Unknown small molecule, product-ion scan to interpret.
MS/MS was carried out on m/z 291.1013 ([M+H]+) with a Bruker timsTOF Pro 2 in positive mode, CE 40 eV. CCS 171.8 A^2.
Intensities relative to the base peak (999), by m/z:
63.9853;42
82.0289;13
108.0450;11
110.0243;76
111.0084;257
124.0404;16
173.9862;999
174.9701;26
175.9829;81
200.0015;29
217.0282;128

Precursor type [M+H]+; M(neutral) = 291.1013 - 1.0073 = 290.0940 Da.
Mass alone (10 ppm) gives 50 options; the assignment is C11H18N2O5S, error +1.3 ppm, RDBE 4.
Candidate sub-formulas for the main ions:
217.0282 C7H9N2O4S+, loss of C4H10O
173.9862 C5H4NO4S+, loss of C6H15NO
110.0243 C5H4NO2+, loss of C6H15NO3S
63.9853 H2NOS+, loss of C11H17NO4
Assigned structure CC(C)(C)NS(=O)(=O)c1ccc(C(=O)NCCO)o1; molecular formula C11H18N2O5S.
